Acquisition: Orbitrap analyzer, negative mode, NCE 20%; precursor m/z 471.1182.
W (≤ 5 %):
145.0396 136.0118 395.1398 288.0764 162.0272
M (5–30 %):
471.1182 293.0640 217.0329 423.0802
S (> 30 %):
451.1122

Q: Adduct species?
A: [M-H]-
Q: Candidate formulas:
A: C18H25Cl2F3N4O3 (-0.2 ppm), C18H24N4O9S (-2.0 ppm), C22H16F4N6O2 (-3.4 ppm), C25H20F4N2OS (+4.7 ppm); 197 CHNOPSFCl formulas within 5 ppm
Q: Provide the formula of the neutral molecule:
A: C22H16F4N6O2
Q: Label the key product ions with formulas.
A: 451.1122 C22H14F3N6O2-, 423.0802 C20H10F3N6O2-
Q: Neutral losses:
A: FH (hydrogen fluoride) to 451.1122
Q: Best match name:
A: Fluzoparib
Q: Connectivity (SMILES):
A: O=C(c1cc(Cc2n[nH]c(=O)c3ccccc23)ccc1F)N1CCn2nc(C(F)(F)F)nc2C1
